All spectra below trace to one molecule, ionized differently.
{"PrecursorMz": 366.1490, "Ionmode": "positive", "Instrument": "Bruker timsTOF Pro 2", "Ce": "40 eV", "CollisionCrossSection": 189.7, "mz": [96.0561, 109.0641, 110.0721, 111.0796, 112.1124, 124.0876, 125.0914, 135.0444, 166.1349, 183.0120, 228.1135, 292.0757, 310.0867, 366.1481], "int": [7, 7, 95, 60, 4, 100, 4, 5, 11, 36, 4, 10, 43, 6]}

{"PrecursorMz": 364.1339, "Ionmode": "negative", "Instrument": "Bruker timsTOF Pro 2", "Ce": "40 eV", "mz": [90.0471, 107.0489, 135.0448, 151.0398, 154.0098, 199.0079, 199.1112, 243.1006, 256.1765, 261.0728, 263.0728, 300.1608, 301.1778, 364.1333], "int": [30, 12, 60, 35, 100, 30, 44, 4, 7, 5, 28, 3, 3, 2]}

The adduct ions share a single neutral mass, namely 365.1417 from 366.1490 as [M+H]+; 365.1412 from 364.1339 as [M-H]-.
{"formula": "C17H23N3O4S", "fragments": "from the [M-H]- precursor, 199.0079 C8H7O4S-; 154.0098 C5H4N3OS-; 135.0448 C8H7O2-; 107.0489 C7H7O-; 90.0471 C7H6-", "smiles": "c1(S(=O)(=O)Nc2cnn(CC(C)C)c2CC)ccc(C(=O)O)c(C)c1", "name": "4-{[5-ethyl-1-(2-methylpropyl)-1H-pyrazol-4-yl]sulfamoyl}-2-methylbenzoic acid"}
